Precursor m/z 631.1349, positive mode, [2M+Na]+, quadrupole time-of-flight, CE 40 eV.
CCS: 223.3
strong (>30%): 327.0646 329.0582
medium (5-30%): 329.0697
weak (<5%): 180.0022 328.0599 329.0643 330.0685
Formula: C14H13ClN4O2
